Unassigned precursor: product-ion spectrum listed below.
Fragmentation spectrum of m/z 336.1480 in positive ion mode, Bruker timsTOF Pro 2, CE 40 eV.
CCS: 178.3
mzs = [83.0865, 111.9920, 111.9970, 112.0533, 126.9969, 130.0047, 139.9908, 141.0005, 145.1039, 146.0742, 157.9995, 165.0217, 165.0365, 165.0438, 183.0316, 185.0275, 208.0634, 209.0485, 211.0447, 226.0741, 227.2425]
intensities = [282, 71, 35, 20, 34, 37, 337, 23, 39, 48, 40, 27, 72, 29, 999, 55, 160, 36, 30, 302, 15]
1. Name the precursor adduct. [M+H]+
2. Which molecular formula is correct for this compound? C17H22ClN3O2
3. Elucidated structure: O=C(c1ccc(Cl)cn1)N1CCN(C(=O)C2CCCCC2)CC1
4. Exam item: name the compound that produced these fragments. 1-(5-chloropyridine-2-carbonyl)-4-cyclohexanecarbonylpiperazine
